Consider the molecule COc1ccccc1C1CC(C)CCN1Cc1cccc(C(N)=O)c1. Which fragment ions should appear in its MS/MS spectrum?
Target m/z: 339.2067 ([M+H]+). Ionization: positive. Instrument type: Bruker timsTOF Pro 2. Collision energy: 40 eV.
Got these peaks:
abundant, > 30 %: 134.0608 [C8H8NO+]
less abundant, 5–30 %: 91.0552 [C7H7+],106.0658 [C7H8N+],121.0657 [C8H9O+]
low abundance, ≤ 5 %: 160.0779 [C10H10NO+],161.0965 [C11H13O+],163.0876 [C9H11N2O+],225.0921,339.2075 [C21H27N2O2+]
